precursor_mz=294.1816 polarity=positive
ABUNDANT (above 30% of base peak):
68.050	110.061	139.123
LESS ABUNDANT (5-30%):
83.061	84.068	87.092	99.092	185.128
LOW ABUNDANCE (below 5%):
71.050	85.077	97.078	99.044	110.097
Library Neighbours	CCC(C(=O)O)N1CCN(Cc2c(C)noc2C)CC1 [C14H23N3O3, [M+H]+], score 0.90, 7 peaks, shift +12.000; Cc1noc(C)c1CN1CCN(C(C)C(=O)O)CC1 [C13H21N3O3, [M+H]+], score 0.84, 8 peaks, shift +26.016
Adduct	[M+H]+
Formula	C15H23N3O3
Fragments	139.123 C8H15N2+, 110.061 C6H8NO+, 68.050 C4H6N+
Smiles	Cc1noc(C)c1CN1CCN(C(C(=O)O)C2CC2)CC1
Instrument	Bruker timsTOF Pro 2
Collision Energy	40 eV
Ccs	171.8
